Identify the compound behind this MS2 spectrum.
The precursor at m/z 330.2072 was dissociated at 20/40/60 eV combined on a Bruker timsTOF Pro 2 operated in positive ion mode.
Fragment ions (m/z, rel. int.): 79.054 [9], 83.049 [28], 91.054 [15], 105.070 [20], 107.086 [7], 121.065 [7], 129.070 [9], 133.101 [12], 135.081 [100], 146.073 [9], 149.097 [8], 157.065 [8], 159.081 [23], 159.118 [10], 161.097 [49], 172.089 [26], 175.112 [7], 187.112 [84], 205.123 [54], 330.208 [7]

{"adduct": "[M+H]+", "formula": "C20H27NO3", "smiles": "Cc1ccc(CNC(=O)CC2C=CCC2)c(OCC2CCOC2)c1"}
